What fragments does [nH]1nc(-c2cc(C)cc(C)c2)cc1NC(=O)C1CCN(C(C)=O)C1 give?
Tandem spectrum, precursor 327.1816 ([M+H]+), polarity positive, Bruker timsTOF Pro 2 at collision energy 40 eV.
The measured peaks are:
m_z = { 98.0609, 146.0978, 147.0943, 171.0930, 188.1192, 200.1192, 238.1346, 267.1610 };
I = { 0.24, 0.05, 0.03, 0.04, 1.00, 0.05, 0.03, 0.08 };
CCS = 185.2
